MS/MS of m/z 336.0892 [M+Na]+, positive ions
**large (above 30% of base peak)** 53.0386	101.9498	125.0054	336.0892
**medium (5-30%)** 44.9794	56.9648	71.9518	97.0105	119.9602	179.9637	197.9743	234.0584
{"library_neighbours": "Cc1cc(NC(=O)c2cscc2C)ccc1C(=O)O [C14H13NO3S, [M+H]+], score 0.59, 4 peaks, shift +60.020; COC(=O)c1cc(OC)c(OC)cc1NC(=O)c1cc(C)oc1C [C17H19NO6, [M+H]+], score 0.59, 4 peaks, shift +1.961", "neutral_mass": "313.0997", "candidate_formulas": "C7H17ClFN9S (-0.1 ppm), C15H15N5OS (+0.8 ppm), C14H17ClFN3O2 (+2.1 ppm), C12H16FN5O2S (-2.9 ppm), C10H10F3N9 (-3.7 ppm); 22 CHNOPSFCl formulas within 5 ppm", "formula": "C15H15N5OS", "smiles": "O=C(Cc1ccsc1)NCCn1ccc(-c2cnccn2)n1", "instrument": "Orbitrap ID-X, MSn scans merged into one pseudo-MS2", "collision_energy": "stepped or merged NCE 20/30/40/60"}
